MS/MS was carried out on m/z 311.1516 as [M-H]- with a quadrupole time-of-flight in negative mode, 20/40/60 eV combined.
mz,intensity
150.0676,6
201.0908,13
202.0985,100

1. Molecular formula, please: C17H20N4O2
2. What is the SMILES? CCC(c1ccccc1)c1nnc(NCc2c(C)noc2C)o1
